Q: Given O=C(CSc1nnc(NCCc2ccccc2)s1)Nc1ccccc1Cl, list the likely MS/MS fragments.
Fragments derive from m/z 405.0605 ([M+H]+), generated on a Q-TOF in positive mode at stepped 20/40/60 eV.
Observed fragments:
Big peaks [>30%]: m/z 105.0705 278.0428
Mid-size peaks [5-30%]: m/z 79.0551 103.0550 130.0657 164.0535 174.1031 202.0982 405.0612
Small peaks [<5%]: m/z 77.0394 145.0774 146.0845
